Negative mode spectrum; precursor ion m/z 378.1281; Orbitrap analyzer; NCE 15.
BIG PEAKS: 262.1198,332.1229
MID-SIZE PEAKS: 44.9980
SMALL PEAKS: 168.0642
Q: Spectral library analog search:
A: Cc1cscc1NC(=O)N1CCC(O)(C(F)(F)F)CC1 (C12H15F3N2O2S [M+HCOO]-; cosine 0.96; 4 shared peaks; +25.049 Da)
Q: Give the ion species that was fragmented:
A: [M+HCOO]-
Q: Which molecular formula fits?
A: C14H18F3N3O3
Q: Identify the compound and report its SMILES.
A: COc1ncc(C)cc1NC(=O)N1CCC(O)(C(F)(F)F)CC1
Q: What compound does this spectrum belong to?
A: 4-hydroxy-N-(2-methoxy-5-methylpyridin-3-yl)-4-(trifluoromethyl)piperidine-1-carboxamide
